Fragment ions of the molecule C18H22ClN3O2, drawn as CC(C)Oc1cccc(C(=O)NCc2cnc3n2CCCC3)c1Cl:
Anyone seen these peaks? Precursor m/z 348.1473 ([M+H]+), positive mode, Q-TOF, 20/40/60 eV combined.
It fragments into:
<pre>
mz 99.000 abund 29;
mz 107.061 abund 31;
mz 123.092 abund 89;
mz 135.092 abund 480;
mz 150.103 abund 105;
mz 154.990 abund 124;
mz 305.093 abund 27;
mz 306.101 abund 429;
mz 348.148 abund 1000
</pre>
CCS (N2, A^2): 187.9
